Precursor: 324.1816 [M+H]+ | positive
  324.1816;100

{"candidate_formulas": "C18H29NS2 (+0.6 ppm), C18H21N5O (-0.9 ppm), C15H27F2NO2S (+3.9 ppm); 11 CHNOPSFCl formulas within 5 ppm", "formula": "C18H21N5O", "instrument": "Orbitrap ID-X", "collision_energy": "NCE 20"}
